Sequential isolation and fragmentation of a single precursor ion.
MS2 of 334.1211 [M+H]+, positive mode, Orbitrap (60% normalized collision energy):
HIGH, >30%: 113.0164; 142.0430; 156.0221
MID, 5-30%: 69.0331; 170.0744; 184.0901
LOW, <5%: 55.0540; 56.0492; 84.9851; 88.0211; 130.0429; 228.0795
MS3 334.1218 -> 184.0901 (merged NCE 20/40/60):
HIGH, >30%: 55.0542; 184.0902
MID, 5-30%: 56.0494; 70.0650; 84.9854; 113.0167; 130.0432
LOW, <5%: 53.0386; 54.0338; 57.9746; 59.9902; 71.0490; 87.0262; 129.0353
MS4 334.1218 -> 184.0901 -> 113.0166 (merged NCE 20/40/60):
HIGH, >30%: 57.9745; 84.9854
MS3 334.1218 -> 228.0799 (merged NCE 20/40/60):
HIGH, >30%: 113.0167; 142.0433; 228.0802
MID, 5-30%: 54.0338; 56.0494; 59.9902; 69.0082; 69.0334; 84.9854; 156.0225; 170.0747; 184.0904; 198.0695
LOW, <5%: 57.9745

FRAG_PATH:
C16H20N3O3S+ -(C8H6O3)-> C8H14N3S+ -(C4H9N)-> C4H5N2S+
C16H20N3O3S+ -(C7H6O)-> C9H14N3O2S+
State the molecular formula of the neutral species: C16H19N3O3S
Structural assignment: CCc1nnc(NC(=O)C2(C)COC(c3ccccc3)OC2)s1
